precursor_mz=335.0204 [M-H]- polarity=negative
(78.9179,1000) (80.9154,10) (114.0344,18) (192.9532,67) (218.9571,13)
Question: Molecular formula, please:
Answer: C15H14BrFN2O
Question: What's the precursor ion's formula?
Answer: C15H13BrFN2O-
Question: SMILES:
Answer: O=C(c1cc2ccc(Br)cc2[nH]1)N1CC(F)(C2CC2)C1
Question: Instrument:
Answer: Bruker timsTOF Pro 2
Question: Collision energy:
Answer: 60 eV
Question: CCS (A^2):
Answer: 170.8
